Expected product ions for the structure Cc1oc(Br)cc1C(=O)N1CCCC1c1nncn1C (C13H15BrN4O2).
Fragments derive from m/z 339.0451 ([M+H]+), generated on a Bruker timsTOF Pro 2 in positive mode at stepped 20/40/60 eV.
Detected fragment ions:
# intense, 30-100%
186.940 [C6H4BrO2+]
# moderate, 5-30%
116.934 [C3H2Br+], 255.997 [C10H11BrNO2+], 269.988, 339.046 [C13H16BrN4O2+]
# faint, 0-5%
84.056 [C3H6N3+], 130.950 [C4H4Br+], 158.944 [C5H4BrO+]
